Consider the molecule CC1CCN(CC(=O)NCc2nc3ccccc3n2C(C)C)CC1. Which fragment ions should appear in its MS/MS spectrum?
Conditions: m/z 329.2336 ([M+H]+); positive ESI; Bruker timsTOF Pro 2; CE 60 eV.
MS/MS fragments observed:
[
70.066 10
104.050 5
112.113 100
119.061 42
131.061 38
140.108 7
146.072 51
188.083 5
]
